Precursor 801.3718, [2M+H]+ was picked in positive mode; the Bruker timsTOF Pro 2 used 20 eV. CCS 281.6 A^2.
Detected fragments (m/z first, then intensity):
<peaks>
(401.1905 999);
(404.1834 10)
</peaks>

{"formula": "C22H28N2O3S"}
